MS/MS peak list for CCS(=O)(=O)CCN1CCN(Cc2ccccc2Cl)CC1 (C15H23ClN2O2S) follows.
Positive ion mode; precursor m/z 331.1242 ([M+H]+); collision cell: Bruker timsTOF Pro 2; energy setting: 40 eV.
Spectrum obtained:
70.0652, 5% = C4H8N+ / 84.0682, 21% = C4H8N2+ / 84.0807, 3% = C5H10N+ / 97.0765, 3% = C5H9N2+ / 111.0920, 6% = C6H11N2+ / 112.0994, 3% = C6H12N2+ / 113.1076, 28% = C6H13N2+ / 125.0158, 100% = C7H6Cl+ /
164.0749, 13% = C6H14NO2S+ / 168.0577, 8% = C9H11ClN+ / 175.1241, 3% / 180.0582, 4% = C10H11ClN+ / 205.1008, 3% = C8H17N2O2S+ / 223.0998, 10% = C12H16ClN2+ / 331.1267, 4% = C15H24ClN2O2S+
